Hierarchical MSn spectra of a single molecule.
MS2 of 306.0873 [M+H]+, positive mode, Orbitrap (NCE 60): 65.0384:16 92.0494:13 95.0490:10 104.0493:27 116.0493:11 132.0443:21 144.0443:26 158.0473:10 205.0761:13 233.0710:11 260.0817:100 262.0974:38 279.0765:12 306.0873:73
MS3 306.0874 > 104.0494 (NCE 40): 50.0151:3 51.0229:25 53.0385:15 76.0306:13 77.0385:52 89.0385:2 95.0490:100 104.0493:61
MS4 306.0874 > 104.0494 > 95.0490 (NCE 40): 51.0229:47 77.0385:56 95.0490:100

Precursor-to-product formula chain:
C17H12N3O3+ -(C10H6N2O3)-> C7H6N+
Formula: C17H11N3O3
Class: Benzene and substituted derivatives / Benzoic acids and derivatives
Smiles: O=C(O)c1cccc(Nc2ncnc3c2oc2ccccc23)c1
Name: 3-([1]benzofuro[3,2-d]pyrimidin-4-ylamino)benzoic acid
